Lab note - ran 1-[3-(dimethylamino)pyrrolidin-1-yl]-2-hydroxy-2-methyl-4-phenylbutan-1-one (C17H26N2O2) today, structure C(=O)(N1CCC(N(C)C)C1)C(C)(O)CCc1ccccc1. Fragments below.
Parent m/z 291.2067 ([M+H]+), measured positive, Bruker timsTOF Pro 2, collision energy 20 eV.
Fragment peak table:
strong (>30%): 273.197 [C17H25N2O+] 291.207 [C17H27N2O2+]
medium (5-30%): 70.066 [C4H8N+] 91.055 [C7H7+] 115.124 [C6H15N2+] 131.086 [C10H11+] 141.103 [C7H13N2O+] 149.097 [C10H13O+] 159.081 [C11H11O+] 181.134 [C10H17N2O+] 228.139 [C15H18NO+] 245.166 [C15H21N2O+] 246.150 [C15H20NO2+] 263.176 [C15H23N2O2+]
weak (<5%): 87.093 [C4H11N2+] 113.072 [C5H9N2O+] 245.202 [C16H25N2+]
CCS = 162.5
